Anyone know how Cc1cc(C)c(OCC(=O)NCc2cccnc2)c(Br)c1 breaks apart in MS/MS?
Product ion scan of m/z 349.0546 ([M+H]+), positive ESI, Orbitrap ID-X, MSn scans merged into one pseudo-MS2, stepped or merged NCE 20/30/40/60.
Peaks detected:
53.0385;20 / 65.0385;11 / 80.0493;49 = C5H6N+ / 92.0494;18 = C6H6N+ / 93.0571;47 = C6H7N+ / 105.0698;7 = C8H9+ / 107.0602;100 = C6H7N2+ / 109.0759;8 = C6H9N2+ / 120.0442;35 = C7H6NO+ / 133.0647;8 = C9H9O+ / 150.0787;52 = C8H10N2O+ / 349.0542;69 = C16H18BrN2O2+
